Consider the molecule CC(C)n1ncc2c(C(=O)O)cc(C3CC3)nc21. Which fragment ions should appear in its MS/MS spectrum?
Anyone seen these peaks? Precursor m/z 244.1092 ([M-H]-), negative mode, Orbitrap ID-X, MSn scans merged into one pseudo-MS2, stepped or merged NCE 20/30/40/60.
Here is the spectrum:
+++, 30-100% | 200.119 [C12H14N3-]
++, 5-30% | 158.072 [C9H8N3-]; 116.025 [C6H2N3-]; 65.014
+, 0-5% | 244.109 [C13H14N3O2-]; 157.064 [C9H7N3-]; 156.056 [C9H6N3-]; 91.030; 41.014
